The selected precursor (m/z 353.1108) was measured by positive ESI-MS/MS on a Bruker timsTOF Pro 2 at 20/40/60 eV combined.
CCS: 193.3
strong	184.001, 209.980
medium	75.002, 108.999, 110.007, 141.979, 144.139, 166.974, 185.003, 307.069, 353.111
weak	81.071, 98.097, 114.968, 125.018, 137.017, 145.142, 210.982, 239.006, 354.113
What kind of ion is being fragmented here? [M+H]+. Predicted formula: C15H20N4O2S2. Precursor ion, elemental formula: C15H21N4O2S2+. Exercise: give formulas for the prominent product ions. 307.069 C13H15N4OS2+; 239.006 C8H7N4OS2+; 209.980 C7H4N3OS2+; 184.001 C6H6N3S2+; 166.974 C6H3N2S2+; 144.139 C8H18NO+; 98.097 C6H12N+. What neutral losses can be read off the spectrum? C2H6O (ethanol) to 307.069. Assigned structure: CCOC1CC(CCNC(=O)Nc2nnc(-c3ccsc3)s2)C1.
